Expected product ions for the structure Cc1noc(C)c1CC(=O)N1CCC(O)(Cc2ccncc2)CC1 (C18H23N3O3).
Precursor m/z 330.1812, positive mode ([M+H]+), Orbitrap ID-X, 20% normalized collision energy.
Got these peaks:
330.181,100(C18H24N3O3+) 183.113,91(C9H15N2O2+) 94.065,45(C6H8N+) 312.171,20(C18H22N3O2+) 165.102,15(C9H13N2O+) 177.102,8(C10H13N2O+)
